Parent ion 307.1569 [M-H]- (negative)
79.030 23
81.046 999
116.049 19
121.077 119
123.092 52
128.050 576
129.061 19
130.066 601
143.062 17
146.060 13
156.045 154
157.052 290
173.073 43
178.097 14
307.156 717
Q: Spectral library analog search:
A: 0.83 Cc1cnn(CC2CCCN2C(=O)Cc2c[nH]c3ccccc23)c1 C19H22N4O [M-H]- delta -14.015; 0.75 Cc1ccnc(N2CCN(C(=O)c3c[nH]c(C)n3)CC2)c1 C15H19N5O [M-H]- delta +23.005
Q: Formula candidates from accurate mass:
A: C15H29FOS2 (-0.7 ppm), C18H20N4O (+1.5 ppm), C10H21F5N4O (+2.0 ppm), C8H18F2N10O (+2.8 ppm), C13H26FN2O3P (-7.6 ppm); 24 CHNOPSFCl formulas within 10 ppm
Q: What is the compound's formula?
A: C18H20N4O
Q: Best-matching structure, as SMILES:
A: Cn1cc(C2CCCN2C(=O)Cc2c[nH]c3ccccc23)cn1
Q: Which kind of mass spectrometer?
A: Bruker timsTOF Pro 2
Q: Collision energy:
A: 40 eV
Q: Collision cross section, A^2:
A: 170.8
